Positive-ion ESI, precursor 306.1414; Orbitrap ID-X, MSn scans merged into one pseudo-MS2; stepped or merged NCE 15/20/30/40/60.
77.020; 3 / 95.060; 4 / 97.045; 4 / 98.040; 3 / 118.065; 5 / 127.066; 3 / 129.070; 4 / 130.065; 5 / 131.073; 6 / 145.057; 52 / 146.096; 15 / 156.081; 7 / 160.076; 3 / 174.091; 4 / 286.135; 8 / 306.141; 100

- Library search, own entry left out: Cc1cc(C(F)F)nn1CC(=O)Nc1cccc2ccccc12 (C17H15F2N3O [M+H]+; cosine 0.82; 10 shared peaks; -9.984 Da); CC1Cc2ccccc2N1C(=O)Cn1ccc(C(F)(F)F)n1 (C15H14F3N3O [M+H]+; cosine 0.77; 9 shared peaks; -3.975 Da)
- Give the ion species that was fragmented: [M+H]+
- Neutral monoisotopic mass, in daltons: 305.1340
- Chemical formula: C16H17F2N3O
- Peak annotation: 286.135 C16H17FN3O+, 146.096 C10H12N+, 145.057 C6H7F2N2+
- functional_groups: amide; benzene ring; pyrazole
- Compound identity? 1-{[3-(difluoromethyl)-5-methyl-1H-pyrazol-1-yl]acetyl}-2-methylindoline
- Putative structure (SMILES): Cc1cc(C(F)F)nn1CC(=O)N1c2ccccc2CC1C
